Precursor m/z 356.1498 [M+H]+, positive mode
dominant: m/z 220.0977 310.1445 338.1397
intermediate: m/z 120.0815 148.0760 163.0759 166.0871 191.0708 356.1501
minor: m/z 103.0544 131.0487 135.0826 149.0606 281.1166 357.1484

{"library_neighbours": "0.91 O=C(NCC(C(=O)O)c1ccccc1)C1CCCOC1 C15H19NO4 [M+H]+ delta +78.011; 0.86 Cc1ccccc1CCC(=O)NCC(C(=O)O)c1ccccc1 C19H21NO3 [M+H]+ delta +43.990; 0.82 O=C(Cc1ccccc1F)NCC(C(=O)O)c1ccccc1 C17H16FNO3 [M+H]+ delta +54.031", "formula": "C20H21NO5", "smiles": "c12ccc(OC)cc1CC(C(=O)NCC(C(=O)O)c1ccccc1)CO2", "instrument": "Bruker timsTOF Pro 2", "collision_energy": "20 eV", "ccs": "176.2"}
